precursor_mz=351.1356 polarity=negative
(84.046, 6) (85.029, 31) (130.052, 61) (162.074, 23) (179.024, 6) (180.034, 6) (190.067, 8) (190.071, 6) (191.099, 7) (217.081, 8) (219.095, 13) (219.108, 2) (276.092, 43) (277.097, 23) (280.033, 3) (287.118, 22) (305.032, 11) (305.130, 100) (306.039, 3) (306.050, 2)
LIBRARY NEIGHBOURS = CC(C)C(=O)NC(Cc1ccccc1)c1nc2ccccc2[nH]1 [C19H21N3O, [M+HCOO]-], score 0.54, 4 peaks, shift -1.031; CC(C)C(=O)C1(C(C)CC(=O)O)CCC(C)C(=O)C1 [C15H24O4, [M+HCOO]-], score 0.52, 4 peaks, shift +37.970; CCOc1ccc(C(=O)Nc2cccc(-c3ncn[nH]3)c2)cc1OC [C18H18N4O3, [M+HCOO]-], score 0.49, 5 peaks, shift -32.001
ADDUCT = [M+HCOO]-
FORMULA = C16H19FN2O3
FRAGMENTS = 305.130 C16H18FN2O3-; 287.118 C16H16FN2O2-; 276.092 C14H13FN2O3-; 219.095 C12H12FN2O-; 191.099 C11H12FN2-; 162.074 C10H9FN-; 130.052 C5H8NO3-; 85.029 C4H5O2-
SMILES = Cn1cc(CCNC(=O)C2(O)CCOC2)c2ccc(F)cc21
INSTRUMENT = Bruker timsTOF Pro 2
COLLISION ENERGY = 40 eV
CCS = 181.0
